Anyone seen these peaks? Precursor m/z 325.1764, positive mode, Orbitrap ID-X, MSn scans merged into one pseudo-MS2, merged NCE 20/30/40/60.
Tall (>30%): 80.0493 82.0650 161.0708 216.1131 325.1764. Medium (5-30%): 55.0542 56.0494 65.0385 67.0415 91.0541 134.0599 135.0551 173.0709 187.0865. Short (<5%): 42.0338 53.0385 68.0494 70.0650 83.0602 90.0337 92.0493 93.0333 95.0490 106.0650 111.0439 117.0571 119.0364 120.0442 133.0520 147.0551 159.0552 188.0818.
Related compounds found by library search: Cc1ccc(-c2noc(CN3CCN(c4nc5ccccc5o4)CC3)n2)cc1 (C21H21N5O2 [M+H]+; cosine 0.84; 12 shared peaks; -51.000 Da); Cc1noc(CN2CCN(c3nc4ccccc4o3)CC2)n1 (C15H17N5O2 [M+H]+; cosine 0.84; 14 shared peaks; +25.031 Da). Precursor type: [M+H]+. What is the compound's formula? C17H20N6O. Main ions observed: 216.1131 C12H14N3O+; 161.0708 C9H9N2O+; 135.0551 C7H7N2O+; 82.0650 C5H8N+; 80.0493 C5H6N+. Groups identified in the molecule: tertiary amine, benzene ring, piperazine. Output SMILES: c1cccc2oc(N3CCN(Cc4nnc5n4CCC5)CC3)nc12. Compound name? 2-[4-({5H,6H,7H-pyrrolo[2,1-c][1,2,4]triazol-3-yl}methyl)piperazin-1-yl]-1,3-benzoxazole.
